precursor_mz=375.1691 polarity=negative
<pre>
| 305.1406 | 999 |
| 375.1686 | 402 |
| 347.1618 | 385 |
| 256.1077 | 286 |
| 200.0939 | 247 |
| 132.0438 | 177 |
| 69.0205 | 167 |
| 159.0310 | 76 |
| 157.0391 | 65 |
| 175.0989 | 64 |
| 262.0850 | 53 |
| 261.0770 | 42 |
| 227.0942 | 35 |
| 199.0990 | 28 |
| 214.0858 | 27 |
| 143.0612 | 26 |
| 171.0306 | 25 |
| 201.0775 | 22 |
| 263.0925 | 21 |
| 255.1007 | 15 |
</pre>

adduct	[M-H]-
formula	C19H20N8O
fragments	305.1406 C18H17N4O-, 200.0939 C10H10N5-, 175.0989 C9H11N4-, 159.0310 C7H3N4O-, 69.0205 CHN4-
smiles	CC(C)n1ncc2cc(NC(=O)C(Cc3ccccc3)n3cnnn3)cnc21
instrument	Bruker timsTOF Pro 2
collision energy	20/40/60 eV combined
ccs	195.6
